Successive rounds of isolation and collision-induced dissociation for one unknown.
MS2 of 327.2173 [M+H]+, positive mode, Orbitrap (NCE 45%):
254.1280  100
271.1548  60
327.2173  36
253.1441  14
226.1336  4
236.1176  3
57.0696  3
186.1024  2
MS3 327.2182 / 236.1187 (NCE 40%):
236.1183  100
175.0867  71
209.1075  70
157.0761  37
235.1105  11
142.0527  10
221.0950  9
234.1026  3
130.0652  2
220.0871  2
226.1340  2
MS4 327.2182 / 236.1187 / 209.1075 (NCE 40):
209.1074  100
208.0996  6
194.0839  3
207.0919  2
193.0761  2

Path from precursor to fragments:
C19H27N4O+, minus C4H13NO gives C15H14N3+, minus CHN gives C14H13N2+
FORMULA: C19H26N4O
SMILES: Cc1cc(C)c2ccc(N3CCC(C(=O)NC(C)(C)C)C3)nc2n1
